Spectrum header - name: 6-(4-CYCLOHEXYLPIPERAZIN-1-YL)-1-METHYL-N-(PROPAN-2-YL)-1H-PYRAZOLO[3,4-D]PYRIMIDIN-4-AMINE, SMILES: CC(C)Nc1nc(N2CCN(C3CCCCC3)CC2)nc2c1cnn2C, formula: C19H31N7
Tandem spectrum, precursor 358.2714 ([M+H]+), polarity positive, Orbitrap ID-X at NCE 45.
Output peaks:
big peaks: m/z 233.151 [C11H17N6+]
mid-size peaks: m/z 126.127 [C8H16N+]; 191.104 [C8H11N6+]; 259.166 [C13H19N6+]; 261.182 [C13H21N6+]; 276.193 [C13H22N7+]
small peaks: m/z 44.049 [C2H6N+]; 55.054 [C4H7+]; 83.085 [C6H11+]; 217.120 [C10H13N6+]; 219.135 [C10H15N6+]
